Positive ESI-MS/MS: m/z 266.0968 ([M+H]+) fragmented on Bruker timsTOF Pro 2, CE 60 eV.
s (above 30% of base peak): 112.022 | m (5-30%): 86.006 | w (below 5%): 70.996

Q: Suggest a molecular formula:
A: C12H15N3O2S
Q: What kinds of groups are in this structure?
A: amide, thiazole
Q: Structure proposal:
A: CC(C)c1cc(C(=O)NC(C)c2nccs2)on1
